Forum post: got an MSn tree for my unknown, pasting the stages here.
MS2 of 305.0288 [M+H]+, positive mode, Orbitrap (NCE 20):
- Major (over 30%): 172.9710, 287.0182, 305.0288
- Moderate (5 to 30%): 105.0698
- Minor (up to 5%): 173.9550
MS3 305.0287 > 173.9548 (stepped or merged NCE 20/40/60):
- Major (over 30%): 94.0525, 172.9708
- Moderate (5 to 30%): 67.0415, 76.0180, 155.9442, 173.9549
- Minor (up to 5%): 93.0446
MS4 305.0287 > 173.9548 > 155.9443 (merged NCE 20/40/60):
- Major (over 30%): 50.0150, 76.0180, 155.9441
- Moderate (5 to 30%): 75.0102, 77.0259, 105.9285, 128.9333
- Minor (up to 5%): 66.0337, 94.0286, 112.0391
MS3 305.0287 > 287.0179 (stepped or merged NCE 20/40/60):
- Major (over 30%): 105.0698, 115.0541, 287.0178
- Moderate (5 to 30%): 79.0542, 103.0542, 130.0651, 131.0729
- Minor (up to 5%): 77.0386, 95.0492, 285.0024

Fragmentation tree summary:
C14H14BrN2O+ -(H2O)-> C14H12BrN2+
{"formula": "C14H13BrN2O", "smiles": "Cc1ccccc1CC(=O)Nc1ccc(Br)cn1"}
